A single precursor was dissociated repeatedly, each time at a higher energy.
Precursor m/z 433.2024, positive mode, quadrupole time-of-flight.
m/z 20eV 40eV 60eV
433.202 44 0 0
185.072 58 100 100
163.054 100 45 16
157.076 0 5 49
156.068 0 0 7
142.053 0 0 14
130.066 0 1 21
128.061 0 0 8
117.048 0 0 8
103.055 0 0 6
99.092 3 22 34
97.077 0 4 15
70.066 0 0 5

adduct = [M+H]+
formula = C20H28N6O3S
name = 1-methyl-4-({4-[4-(4-methyl-1H-pyrazol-1-yl)benzoyl]piperazin-1-yl}sulfonyl)piperazine
smiles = Cc1cnn(-c2ccc(C(=O)N3CCN(S(=O)(=O)N4CCN(C)CC4)CC3)cc2)c1
